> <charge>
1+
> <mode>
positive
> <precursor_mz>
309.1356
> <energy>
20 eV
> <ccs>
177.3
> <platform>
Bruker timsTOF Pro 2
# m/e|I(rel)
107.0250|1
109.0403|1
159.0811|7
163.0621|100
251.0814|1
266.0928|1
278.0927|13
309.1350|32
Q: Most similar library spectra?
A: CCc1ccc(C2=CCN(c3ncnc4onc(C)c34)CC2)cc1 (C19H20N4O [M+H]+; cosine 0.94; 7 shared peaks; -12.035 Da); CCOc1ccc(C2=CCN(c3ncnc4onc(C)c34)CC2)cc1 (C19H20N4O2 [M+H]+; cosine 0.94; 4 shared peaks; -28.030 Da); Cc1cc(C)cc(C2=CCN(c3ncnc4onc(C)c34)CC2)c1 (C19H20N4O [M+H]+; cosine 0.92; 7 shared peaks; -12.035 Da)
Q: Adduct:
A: [M+H]+
Q: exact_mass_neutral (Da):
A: 308.1273
Q: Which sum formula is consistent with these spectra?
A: C17H16N4O2
Q: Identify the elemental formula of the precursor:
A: C17H17N4O2+
Q: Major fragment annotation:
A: 278.0927 C16H12N3O2+; 163.0621 C7H7N4O+; 159.0811 C11H11O+
Q: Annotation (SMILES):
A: Cc1noc2ncnc(N3CC=C(c4ccc(O)cc4)CC3)c12
Q: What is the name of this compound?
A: 4-(1-{3-methyl-[1,2]oxazolo[5,4-d]pyrimidin-4-yl}-1,2,3,6-tetrahydropyridin-4-yl)phenol
